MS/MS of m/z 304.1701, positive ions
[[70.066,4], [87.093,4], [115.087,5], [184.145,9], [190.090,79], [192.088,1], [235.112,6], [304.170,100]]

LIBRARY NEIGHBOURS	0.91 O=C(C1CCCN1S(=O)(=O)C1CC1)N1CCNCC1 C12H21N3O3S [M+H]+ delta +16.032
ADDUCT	[M+H]+
NEUTRAL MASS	303.1617
CANDIDATE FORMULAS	C13H22F5NO (+2.2 ppm), C10H24ClF2N5O (-3.0 ppm), C13H25N3O3S (+3.8 ppm), C13H25F4NS (-5.1 ppm), C15H26ClNO3 (+8.9 ppm); 21 CHNOPSFCl formulas within 10 ppm
FORMULA	C13H25N3O3S
FRAGMENTS	235.112 C9H19N2O3S+, 190.090 C8H16NO2S+, 184.145 C9H18N3O+, 115.087 C5H11N2O+, 87.093 C4H11N2+, 70.066 C4H8N+
SMILES	CC(C)CS(=O)(=O)N1CCCC1C(=O)N1CCNCC1
INSTRUMENT	Bruker timsTOF Pro 2
COLLISION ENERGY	20 eV
